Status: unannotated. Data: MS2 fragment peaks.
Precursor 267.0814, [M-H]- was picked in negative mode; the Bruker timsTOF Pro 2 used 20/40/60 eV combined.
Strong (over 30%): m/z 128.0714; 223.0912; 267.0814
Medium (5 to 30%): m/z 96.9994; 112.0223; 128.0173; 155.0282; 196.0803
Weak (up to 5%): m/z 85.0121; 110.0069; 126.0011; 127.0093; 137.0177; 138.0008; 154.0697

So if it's [M-H]-, the molecule itself is 267.0814 + 1.0073 = 268.0887 Da.
Formula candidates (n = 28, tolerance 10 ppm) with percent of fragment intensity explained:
C12H16N2O3S +1.9 ppm, 98%
C9H17FN2O4S -2.3 ppm, 87%
C9H14F2N2O5 +6.0 ppm, 76%
We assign C12H16N2O3S, which fits the MS/MS peaks best (+1.9 ppm; RDBE = 6).
Can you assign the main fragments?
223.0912 C11H15N2OS-, loss of carbon dioxide (CO2)
155.0282 C6H7N2OS-, loss of C6H8O2
128.0714 C6H10NO2-, loss of C6H5NOS
112.0223 C5H6NS-, loss of C7H9NO3
96.9994 C4H3NS-, loss of C8H12NO3
Give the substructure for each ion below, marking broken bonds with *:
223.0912 *C1(C)CCN(C(=O)CCc2cscn2)C1
155.0282 *N(*)C(=O)CCc1cscn1
128.0714 *N1CCC(C)(C(=O)O)C1
112.0223 *CCc1cscn1
The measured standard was 3-methyl-1-[3-(1,3-thiazol-4-yl)propanoyl]pyrrolidine-3-carboxylic acid (C12H16N2O3S), SMILES CC1(C(=O)O)CCN(C(=O)CCc2cscn2)C1.
